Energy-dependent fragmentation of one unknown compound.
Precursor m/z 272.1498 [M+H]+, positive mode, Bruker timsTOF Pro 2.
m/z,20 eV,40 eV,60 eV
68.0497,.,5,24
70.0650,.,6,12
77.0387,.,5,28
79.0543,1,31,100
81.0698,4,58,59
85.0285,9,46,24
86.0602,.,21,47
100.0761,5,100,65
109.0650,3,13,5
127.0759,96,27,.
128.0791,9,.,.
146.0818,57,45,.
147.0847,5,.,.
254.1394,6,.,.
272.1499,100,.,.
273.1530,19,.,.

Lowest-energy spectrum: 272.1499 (C13H22NO5+) on top. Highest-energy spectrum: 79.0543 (C6H7+) on top.
- What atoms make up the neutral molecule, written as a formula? C13H21NO5
- Please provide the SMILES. COC1(C(=O)O)CCN(C(=O)CCC2CCCO2)C1
